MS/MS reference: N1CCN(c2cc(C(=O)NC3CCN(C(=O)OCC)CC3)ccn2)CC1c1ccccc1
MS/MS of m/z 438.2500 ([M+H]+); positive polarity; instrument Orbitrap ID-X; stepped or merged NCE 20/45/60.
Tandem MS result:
438.2495 999 C24H32N5O3+
247.1553 784 C13H19N4O+
319.1763 678 C16H23N4O3+
164.0818 326 C8H10N3O+
291.1454 84 C14H19N4O3+
84.0806 75 C5H10N+
366.2283 71 C21H28N5O+
121.0759 61 C7H9N2+
147.0551 49 C8H7N2O+
349.2018 45 C21H25N4O+
166.0974 37
149.0708 36 C8H9N2O+
119.0603 33 C7H7N2+
421.2232 32 C24H29N4O3+
146.0963 32 C10H12N+
129.0697 28 C10H9+
266.1290 28 C16H16N3O+
395.2076 28 C22H27N4O3+
82.0650 24 C5H8N+
195.0914 23 C13H11N2+
